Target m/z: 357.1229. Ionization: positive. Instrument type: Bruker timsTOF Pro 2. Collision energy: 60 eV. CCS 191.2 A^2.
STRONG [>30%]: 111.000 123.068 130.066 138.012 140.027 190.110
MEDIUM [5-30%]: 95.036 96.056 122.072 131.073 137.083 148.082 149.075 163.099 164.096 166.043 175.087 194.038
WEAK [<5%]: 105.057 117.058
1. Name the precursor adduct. [M+H]+
2. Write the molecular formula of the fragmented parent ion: C17H18ClN6O+
3. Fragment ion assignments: 140.027 C7H7ClN+, 138.012 C7H5ClN+, 130.066 C9H8N+
4. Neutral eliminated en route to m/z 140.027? C10H11N5O
5. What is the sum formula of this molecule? C17H17ClN6O
6. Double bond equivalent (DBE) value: 12
7. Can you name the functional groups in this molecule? lactam; benzene ring; pyrimidine; aryl chloride
8. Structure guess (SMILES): CCc1cc(NC2CCN(c3cccc(Cl)c3)C2=O)n2ncnc2n1
9. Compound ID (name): 1-(3-chlorophenyl)-3-({5-ethyl-[1,2,4]triazolo[1,5-a]pyrimidin-7-yl}amino)pyrrolidin-2-one
